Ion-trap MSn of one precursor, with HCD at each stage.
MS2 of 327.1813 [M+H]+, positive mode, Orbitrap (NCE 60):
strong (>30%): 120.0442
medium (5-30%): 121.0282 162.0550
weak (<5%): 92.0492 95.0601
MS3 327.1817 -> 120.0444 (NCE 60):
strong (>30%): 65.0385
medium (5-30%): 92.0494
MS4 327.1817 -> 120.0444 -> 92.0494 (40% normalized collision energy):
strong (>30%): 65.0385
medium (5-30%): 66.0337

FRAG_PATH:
C18H23N4O2+ -(C11H17N3O)-> C7H6NO+ -(CO)-> C6H6N+
{"formula": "C18H22N4O2", "smiles": "CC(=O)Nc1ccc(C(=O)N2CCCC(c3cnn(C)c3)C2)cc1"}
